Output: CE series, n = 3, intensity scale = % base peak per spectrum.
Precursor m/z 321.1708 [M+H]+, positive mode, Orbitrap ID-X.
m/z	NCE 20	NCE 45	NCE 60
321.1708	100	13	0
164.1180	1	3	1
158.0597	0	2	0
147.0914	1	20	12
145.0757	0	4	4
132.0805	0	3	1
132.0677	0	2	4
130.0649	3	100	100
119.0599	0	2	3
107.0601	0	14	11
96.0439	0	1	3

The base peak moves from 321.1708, C19H21N4O+, at the lowest energy to 130.0649, C9H8N+, at the highest.
{"formula": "C19H20N4O", "smiles": "c1cc2ccccc2n1CC(=O)NC1CCN(c2ccccn2)C1"}
